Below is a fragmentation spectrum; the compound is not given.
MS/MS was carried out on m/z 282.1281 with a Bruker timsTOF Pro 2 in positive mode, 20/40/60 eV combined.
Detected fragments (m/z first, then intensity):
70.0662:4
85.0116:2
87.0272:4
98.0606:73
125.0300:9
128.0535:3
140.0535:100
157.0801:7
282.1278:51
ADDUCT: [M+H]+
FORMULA: C13H19N3O2S
SMILES: CCc1cnc(CCNC(=O)C2CCC(=O)N2C)s1
